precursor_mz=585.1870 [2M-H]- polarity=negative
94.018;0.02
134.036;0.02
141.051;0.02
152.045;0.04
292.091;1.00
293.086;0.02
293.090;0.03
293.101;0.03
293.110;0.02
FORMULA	C14H13F2N3O2
RDBE	9
NAME	5-(3,4-difluorophenyl)-1-(1H-pyrazole-4-carbonyl)pyrrolidin-3-ol
SMILES	c1n[nH]cc1C(=O)N1CC(O)CC1c1ccc(F)c(F)c1
INSTRUMENT	Bruker timsTOF Pro 2
COLLISION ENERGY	stepped 20/40/60 eV
CCS	228.1
